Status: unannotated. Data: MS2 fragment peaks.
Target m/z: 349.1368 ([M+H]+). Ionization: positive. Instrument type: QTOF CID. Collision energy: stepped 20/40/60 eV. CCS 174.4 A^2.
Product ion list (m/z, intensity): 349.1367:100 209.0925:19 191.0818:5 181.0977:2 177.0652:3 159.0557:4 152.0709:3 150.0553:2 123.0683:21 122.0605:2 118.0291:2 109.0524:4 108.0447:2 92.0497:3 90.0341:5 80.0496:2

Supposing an [M+H]+ ion, M works out to 349.1368 - 1.0073 = 348.1295 Da.
formula_candidates=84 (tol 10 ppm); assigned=C18H18F2N2O3; error=+2.8 ppm; rdbe=10
The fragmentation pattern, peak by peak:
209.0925 C10H13N2O3+, loss of C8H6F2
191.0818 C10H11N2O2+, loss of C8H8F2O
159.0557 C9H7N2O+, loss of C9H12F2O2
152.0709 C8H10NO2+, loss of C10H9F2NO
123.0683 C7H9NO+, loss of C11H10F2NO2
109.0524 C6H7NO+, loss of C12H12F2NO2
90.0341 C6H4N+, loss of C12H15F2NO3
Bond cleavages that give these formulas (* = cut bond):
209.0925 *C(O)CN(*)C(=O)c1cc(C)nc(OC)c1
152.0709 *C(=O)c1cc(C)nc(OC)c1
123.0683 *c1cc(C)nc(OC)c1
90.0341 *c1cc(*)nc(C)c1
Our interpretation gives 5-(2,5-difluorophenyl)-1-(2-methoxy-6-methylpyridine-4-carbonyl)pyrrolidin-3-ol (C18H18F2N2O3): COc1cc(C(=O)N2CC(O)CC2c2cc(F)ccc2F)cc(C)n1
